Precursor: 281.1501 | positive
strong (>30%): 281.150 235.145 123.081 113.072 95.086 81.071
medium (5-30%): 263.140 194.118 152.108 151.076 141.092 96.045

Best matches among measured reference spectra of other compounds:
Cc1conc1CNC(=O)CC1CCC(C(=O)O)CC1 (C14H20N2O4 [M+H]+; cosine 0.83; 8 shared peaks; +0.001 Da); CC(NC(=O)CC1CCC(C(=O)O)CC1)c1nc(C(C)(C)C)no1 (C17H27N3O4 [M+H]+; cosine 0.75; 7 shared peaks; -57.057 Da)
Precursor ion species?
[M+H]+
Candidate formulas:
C14H20N2O4 (+1.8 ppm), C17H19F3 (-3.8 ppm), C13H25ClO4 (-4.7 ppm), C8H21N6O3P (+5.5 ppm); 18 CHNOPSFCl formulas within 10 ppm
Which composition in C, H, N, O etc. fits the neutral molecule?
C14H20N2O4
Assign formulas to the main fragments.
263.140 C14H19N2O3+, 235.145 C13H19N2O2+, 141.092 C8H13O2+, 123.081 C8H11O+, 113.072 C5H9N2O+, 96.045 C5H6NO+, 95.086 C7H11+, 81.071 C6H9+
Moieties:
carboxylic acid; amide
What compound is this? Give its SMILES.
Cc1noc(C)c1NC(=O)CC1CCC(C(=O)O)CC1
Title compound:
4-{[(3,5-dimethyl-1,2-oxazol-4-yl)carbamoyl]methyl}cyclohexane-1-carboxylic acid
Instrument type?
Bruker timsTOF Pro 2
Energy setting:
20 eV
Collision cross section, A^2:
167.1
